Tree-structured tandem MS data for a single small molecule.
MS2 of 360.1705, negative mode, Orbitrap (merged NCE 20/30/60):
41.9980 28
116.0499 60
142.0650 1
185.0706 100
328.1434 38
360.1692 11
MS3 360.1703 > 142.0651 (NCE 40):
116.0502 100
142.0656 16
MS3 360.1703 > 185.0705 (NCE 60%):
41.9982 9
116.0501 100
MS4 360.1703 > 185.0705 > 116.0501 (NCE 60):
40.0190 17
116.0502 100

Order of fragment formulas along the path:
C22H22N3O2- -(C12H14N2O2)-> C10H8N-
{"adduct": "[M-H]-", "formula": "C22H23N3O2", "class": "Indoles and derivatives / Indolecarboxylic acids and derivatives", "smiles": "COCCn1c(C(=O)NCCc2c[nH]c3ccccc23)cc2ccccc21"}
